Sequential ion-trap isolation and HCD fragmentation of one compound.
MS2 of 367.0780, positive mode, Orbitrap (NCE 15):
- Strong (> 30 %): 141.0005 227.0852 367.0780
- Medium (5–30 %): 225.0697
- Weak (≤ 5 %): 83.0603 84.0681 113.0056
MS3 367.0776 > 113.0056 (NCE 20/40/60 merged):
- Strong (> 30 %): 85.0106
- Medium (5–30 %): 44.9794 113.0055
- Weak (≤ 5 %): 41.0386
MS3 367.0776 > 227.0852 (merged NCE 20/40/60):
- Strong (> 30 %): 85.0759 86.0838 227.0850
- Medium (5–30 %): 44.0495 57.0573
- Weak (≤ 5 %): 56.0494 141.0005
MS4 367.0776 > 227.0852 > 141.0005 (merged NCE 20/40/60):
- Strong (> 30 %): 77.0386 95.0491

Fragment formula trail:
C16H19N2O4S2+ -(C11H14N2O3S)-> C5H5OS+
C16H19N2O4S2+ -(C6H4O2S)-> C10H15N2O2S+ -(C4H10N2)-> C6H5O2S+
{"adduct": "[M+H]+", "formula": "C16H18N2O4S2", "smiles": "O=C(O)C(c1ccsc1)N1CCN(S(=O)(=O)c2ccccc2)CC1"}
